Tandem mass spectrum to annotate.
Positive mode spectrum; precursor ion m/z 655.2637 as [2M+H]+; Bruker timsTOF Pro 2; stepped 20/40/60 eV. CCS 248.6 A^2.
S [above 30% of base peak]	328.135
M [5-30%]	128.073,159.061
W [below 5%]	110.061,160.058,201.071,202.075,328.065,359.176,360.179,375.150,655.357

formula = C19H18FNO3
smiles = N1(C(=O)CCc2ccc(F)c3ccccc23)CC2C(C1)C2C(=O)O
name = (1R,5S,6R)-3-[3-(4-fluoronaphthalen-1-yl)propanoyl]-3-azabicyclo[3.1.0]hexane-6-carboxylic acid
